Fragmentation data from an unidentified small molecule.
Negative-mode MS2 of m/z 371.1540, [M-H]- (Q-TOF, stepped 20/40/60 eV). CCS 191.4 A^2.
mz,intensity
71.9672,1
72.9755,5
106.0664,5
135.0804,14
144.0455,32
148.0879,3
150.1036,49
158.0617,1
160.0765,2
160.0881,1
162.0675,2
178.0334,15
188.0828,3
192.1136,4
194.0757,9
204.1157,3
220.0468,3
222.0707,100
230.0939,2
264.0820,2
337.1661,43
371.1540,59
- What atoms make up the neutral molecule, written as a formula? C19H24N4O2S
- Groups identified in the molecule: amide; thioether; benzene ring; pyrazole
- Structure, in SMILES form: Cc1cccc(NC(=O)CSCC(=O)Nc2c3c(nn2C)CCCC3)c1
- Give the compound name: N-(2-methyl-4,5,6,7-tetrahydro-2H-indazol-3-yl)-2-({[(3-methylphenyl)carbamoyl]methyl}sulfanyl)acetamide
